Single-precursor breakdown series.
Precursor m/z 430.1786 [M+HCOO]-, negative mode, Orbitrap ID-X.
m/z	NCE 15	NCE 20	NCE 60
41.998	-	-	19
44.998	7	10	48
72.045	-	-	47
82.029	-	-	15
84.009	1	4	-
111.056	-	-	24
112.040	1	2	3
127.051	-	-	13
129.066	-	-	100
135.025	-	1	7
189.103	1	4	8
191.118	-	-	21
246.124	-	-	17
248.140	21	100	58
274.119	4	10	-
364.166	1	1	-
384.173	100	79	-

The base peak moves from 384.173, C21H23FN3O3-, at the lowest energy to 129.066, C5H9N2O2-, at the highest.
1. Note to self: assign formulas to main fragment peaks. 384.173 C21H23FN3O3-, 274.119 C14H16N3O3-, 248.140 C13H18N3O2-, 246.124 C13H16N3O2-, 191.118 C11H15N2O-, 129.066 C5H9N2O2-, 127.051 C5H7N2O2-, 111.056 C5H7N2O-
2. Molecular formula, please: C21H24FN3O3
3. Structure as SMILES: CCc1cnccc1CNC(=O)C1CC(O)CN1C(=O)Cc1ccccc1F
